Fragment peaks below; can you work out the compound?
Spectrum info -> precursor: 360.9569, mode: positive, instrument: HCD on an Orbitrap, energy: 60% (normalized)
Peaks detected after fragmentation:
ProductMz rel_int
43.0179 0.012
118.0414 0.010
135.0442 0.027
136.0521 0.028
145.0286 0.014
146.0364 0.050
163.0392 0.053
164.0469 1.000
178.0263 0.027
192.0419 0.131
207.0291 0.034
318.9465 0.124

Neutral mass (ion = [M+H]+): 360.9569 - 1.0073 = 359.9496 Da.
The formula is C12H9IO5 (+0.4 ppm, RDBE 8).
Taking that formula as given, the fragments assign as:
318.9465 C10H8IO4+, loss of ketene (C2H2O)
192.0419 C10H8O4+, loss of C2H2IO
164.0469 C9H8O3+, loss of C3H2IO2
163.0392 C9H7O3+, loss of C3H3IO2
146.0364 C9H6O2+, loss of C3H4IO3
Parts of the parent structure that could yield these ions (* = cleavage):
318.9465 *Oc1cc(O)c(I)c2oc(C)cc(=O)c12
192.0419 *Oc1cc(O)c(*)c2oc(C)cc(=O)c12
Taken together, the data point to CC(=O)Oc1cc(O)c(I)c2oc(C)cc(=O)c12 (C12H9IO5).
Alternative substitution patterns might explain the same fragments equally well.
